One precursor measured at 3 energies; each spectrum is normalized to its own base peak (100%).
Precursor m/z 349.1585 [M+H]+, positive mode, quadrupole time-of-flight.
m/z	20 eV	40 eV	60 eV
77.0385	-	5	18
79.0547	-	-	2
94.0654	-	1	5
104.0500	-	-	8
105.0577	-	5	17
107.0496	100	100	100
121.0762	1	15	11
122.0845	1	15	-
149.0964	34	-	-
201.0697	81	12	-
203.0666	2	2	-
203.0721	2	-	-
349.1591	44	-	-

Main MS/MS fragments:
149.0964 C10H13O+, 122.0845 C7H10N2+, 121.0762 C7H9N2+, 107.0496 C7H7O+, 105.0577 C7H7N+, 77.0385 C6H5+
What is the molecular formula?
C18H24N2O3S
SMILES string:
Cc1ccc(NC(C)CCc2ccc(O)cc2)cc1NS(C)(=O)=O
